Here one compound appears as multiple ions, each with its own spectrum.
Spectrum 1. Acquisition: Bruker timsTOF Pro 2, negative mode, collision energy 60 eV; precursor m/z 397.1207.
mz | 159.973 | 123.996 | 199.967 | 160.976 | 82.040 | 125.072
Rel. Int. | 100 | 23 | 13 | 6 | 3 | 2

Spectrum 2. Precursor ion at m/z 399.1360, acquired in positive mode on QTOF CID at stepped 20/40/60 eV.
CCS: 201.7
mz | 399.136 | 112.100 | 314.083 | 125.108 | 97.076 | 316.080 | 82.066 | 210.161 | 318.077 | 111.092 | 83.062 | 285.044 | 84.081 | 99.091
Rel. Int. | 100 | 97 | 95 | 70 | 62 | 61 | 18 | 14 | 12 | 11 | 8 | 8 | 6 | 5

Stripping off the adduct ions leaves 398.1280 from 397.1207 as [M-H]-, 398.1287 from 399.1360 as [M+H]+.
Formula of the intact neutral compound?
C18H24Cl2N4O2
Major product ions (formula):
from the [M+H]+ precursor, 314.083 C14H18Cl2N3O+; 125.108 C7H13N2+; 112.100 C6H12N2+; 97.076 C5H9N2+; 82.066 C5H8N+
Propose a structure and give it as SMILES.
CC(C(=O)NC1CC1)N1CCN(CC(=O)Nc2ccc(Cl)cc2Cl)CC1
